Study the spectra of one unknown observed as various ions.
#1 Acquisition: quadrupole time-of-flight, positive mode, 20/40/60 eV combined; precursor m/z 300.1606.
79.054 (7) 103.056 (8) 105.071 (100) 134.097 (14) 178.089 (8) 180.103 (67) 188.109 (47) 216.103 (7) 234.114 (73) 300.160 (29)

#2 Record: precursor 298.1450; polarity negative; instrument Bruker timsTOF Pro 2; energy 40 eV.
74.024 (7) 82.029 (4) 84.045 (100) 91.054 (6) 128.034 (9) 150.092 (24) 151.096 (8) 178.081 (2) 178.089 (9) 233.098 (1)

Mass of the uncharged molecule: 299.1533 from 300.1606 as [M+H]+; 299.1523 from 298.1450 as [M-H]-.
Which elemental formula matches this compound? C18H21NO3
MS2 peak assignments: from the [M+H]+ precursor, 234.114 C13H16NO3+; 188.109 C12H14NO+; 180.103 C10H14NO2+; 134.097 C9H12N+; 105.071 C8H9+
SMILES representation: O=C(O)CN(CCc1ccccc1)C(=O)C1CC2C=CC1C2
